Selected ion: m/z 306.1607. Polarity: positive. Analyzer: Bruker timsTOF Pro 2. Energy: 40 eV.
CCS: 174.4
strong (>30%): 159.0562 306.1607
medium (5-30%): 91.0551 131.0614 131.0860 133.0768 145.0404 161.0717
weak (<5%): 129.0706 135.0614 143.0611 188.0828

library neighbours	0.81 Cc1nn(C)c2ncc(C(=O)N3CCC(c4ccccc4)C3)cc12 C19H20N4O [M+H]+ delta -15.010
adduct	[M+H]+
neutral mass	305.1528
formula	C19H19N3O
fragments	188.0828 C10H10N3O+; 161.0717 C9H9N2O+; 159.0562 C9H7N2O+; 145.0404 C8H5N2O+; 133.0768 C8H9N2+; 131.0860 C10H11+; 131.0614 C8H7N2+; 91.0551 C7H7+
diagnostic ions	91.0551 = benzyl/tropylium
smiles	Cn1cnc2cccc(C(=O)N3CCC(c4ccccc4)C3)c21
